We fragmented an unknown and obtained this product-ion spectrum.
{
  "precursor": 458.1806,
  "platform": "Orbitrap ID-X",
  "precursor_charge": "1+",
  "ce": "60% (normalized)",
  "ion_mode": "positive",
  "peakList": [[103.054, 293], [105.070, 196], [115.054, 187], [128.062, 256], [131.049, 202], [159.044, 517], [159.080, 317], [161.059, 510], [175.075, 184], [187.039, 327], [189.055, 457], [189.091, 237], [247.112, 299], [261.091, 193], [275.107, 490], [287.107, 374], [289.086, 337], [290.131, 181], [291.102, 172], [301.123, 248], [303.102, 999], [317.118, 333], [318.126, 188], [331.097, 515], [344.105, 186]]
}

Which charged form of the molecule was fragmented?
[M+NH4]+
Elemental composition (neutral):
C24H24O8
Annotated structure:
c1c(OC)c(C)c2c(c1C(C)=CC)Oc1c(CO)c(O)cc(C(C)=CC(=O)O)c1C(=O)O2
What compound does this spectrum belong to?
Auranticin A
Organisms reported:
Pycnidiophora aurantiaca
